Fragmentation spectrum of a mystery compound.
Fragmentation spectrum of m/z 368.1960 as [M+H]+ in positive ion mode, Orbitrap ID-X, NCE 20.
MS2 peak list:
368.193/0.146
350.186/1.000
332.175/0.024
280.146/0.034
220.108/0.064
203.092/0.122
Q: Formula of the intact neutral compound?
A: C21H25N3O3
Q: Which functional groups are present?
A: amide; alcohol; benzene ring; pyridine; piperidine
Q: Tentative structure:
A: CC(C)C(=O)Nc1cc(C(=O)N2CCC(O)(c3ccccc3)CC2)ccn1
